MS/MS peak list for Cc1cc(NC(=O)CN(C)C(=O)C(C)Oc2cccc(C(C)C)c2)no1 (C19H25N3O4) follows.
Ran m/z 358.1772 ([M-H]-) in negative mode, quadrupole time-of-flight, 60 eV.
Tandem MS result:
135.082:838
120.057:553
119.050:999
112.052:34
110.036:21
97.040:56
96.033:40
